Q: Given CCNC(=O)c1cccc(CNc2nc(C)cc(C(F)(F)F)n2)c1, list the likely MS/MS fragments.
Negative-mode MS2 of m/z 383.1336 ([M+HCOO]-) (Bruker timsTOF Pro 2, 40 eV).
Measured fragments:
"m/z","Abundance"
"131.0611","48"
"134.0225","3"
"161.0327","5"
"175.0360","7"
"176.0443","10"
"202.0988","5"
"246.0847","8"
"266.0911","100"
"337.1274","70"
